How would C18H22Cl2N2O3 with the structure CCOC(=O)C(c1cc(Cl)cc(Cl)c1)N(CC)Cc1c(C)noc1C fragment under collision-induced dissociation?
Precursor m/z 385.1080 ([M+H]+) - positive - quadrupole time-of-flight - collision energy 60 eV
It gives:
above 30% of base peak: 68.0497 [C4H6N+] | 5-30%: 110.0606 [C6H8NO+] 111.0002 [C6H4Cl+] 158.9774 [C7H5Cl2+] 173.9879 202.0186 [C9H10Cl2N+] | below 5%: 146.9769 [C6H5Cl2+] 174.9710 [C7H5Cl2O+]
